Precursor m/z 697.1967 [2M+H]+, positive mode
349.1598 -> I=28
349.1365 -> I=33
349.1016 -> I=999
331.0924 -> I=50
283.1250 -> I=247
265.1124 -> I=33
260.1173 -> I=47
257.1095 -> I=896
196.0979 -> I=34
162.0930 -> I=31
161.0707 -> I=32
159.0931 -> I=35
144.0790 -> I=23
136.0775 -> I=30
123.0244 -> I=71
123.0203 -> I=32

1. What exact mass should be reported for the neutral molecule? 348.0944
2. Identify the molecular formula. C17H17FN2O3S
3. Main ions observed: 349.1016 C17H18FN2O3S+; 161.0707 C9H9N2O+; 123.0244 C7H4FO+
4. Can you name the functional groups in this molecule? amide, aniline nitrogen, sulfonamide, benzene ring, aryl fluoride
5. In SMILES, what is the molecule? c1cc(NC(=O)c2ccccc2F)cc(N2CCCS2(=O)=O)c1C
6. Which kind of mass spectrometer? Bruker timsTOF Pro 2
7. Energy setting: 60 eV
8. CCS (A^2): 233.8
